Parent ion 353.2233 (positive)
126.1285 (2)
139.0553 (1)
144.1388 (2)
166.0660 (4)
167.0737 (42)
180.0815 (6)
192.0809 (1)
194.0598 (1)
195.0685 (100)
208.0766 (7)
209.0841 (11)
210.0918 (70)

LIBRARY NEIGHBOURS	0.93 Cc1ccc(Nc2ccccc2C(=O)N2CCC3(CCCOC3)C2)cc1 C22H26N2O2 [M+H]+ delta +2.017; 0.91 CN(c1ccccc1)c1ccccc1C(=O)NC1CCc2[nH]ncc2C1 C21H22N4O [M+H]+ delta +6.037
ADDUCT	[M+H]+
FORMULA	C22H28N2O2
FRAGMENTS	210.0918 C14H12NO+, 209.0841 C14H11NO+, 208.0766 C14H10NO+, 195.0685 C13H9NO+, 180.0815 C13H10N+, 167.0737 C12H9N+, 166.0660 C12H8N+
SMILES	CCCC1(CO)CCN(C(=O)c2ccccc2Nc2ccc(C)cc2)C1
INSTRUMENT	Bruker timsTOF Pro 2
COLLISION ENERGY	60 eV
CCS	187.0
